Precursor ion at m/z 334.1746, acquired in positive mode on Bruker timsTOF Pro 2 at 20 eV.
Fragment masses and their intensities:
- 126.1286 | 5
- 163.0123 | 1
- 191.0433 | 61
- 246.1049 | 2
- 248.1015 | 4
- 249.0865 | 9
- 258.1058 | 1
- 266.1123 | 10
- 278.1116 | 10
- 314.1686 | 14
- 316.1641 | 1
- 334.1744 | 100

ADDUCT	[M+H]+
FORMULA	C15H22F3N3O2
NAME	4-[1-ethyl-3-(trifluoromethyl)-1H-pyrazole-4-carbonyl]-2-(propan-2-yl)-1,4-oxazepane
SMILES	CCn1cc(C(=O)N2CCCOC(C(C)C)C2)c(C(F)(F)F)n1
